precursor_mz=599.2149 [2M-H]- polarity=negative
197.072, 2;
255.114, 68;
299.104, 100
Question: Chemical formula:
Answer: C16H16N2O4
Question: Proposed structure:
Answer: O=C(O)CC1COCCN1C(=O)c1ccc2ncccc2c1
Question: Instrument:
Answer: Bruker timsTOF Pro 2
Question: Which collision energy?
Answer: 40 eV
Question: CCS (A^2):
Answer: 230.6
